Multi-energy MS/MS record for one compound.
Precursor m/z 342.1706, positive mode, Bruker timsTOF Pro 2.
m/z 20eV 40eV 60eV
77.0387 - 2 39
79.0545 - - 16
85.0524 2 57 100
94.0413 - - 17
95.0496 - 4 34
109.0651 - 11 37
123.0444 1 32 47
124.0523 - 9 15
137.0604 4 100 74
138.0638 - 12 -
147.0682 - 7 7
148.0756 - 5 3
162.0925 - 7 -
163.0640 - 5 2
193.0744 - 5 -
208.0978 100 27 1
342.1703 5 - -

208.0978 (C11H14NO3+) rules the low-energy spectrum, and 85.0524 (C4H7NO+) rules the high-energy one.
1. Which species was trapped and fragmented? [M+H]+
2. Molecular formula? C20H23NO4
3. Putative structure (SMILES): COc1ccc(OCC(=O)NCCOc2ccc3c(c2)CCC3)cc1
